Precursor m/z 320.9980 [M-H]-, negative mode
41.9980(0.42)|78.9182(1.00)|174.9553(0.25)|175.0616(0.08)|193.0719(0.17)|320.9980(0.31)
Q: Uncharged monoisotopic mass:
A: 322.0065
Q: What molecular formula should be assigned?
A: C12H11BrN4O2
Q: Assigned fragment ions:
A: 175.0616 C8H7N4O-; 78.9182 Br-; 41.9980 CNO-
Q: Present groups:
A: amide; furan; aryl bromide
Q: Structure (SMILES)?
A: O=C(NC1CN(c2cnccn2)C1)c1ccc(Br)o1
Q: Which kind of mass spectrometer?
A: Orbitrap ID-X
Q: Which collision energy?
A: NCE 20
